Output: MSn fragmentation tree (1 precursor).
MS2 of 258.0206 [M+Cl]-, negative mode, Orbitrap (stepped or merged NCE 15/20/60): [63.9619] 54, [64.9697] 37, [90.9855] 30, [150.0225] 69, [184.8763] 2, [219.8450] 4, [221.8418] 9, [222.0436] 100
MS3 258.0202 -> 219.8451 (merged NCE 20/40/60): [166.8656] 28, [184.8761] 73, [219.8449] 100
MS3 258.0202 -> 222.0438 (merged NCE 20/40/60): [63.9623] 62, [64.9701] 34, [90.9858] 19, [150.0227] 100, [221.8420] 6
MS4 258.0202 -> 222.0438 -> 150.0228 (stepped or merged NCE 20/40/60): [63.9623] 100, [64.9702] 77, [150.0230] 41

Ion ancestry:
C7H13ClNO5S- -(ClH)-> C7H12NO5S- -(C3H4O2)-> C4H8NO3S-
Formula	C7H13NO5S
Smiles	O=C(O)CCS(=O)(=O)N1CCOCC1
